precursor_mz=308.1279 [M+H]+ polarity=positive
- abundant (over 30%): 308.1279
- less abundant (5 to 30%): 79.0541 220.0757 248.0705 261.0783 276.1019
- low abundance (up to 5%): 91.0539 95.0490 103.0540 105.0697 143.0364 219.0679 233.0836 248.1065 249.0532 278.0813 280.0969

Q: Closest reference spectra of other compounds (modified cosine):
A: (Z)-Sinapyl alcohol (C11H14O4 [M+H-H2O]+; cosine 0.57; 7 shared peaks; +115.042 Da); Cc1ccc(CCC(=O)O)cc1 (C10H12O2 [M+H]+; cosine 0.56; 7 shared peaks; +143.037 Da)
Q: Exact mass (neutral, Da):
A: 307.1208
Q: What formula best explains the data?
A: C19H17NO3
Q: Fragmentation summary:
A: 276.1019 C18H14NO2+, 261.0783 C17H11NO2+, 248.0705 C16H10NO2+, 220.0757 C15H10NO+, 105.0697 C8H9+, 103.0540 C8H7+, 91.0539 C7H7+, 79.0541 C6H7+
Q: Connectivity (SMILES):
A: CCc1ccc(-n2cc(C(=O)OC)c3ccccc3c2=O)cc1
Q: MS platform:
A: Orbitrap ID-X
Q: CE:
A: merged NCE 20/45/60
